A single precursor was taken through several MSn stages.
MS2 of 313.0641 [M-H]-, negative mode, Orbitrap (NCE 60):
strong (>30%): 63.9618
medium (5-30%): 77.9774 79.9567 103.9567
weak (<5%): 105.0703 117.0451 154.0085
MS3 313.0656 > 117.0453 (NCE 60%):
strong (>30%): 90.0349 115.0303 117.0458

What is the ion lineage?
C16H13N2O3S- -(C9H8O3S)-> C7H5N2-
1. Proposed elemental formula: C16H14N2O3S
2. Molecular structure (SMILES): N#Cc1ccc(NC(=O)CS(=O)(=O)Cc2ccccc2)cc1
3. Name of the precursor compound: 2-(benzylsulfonyl)-N-(4-cyanophenyl)acetamide
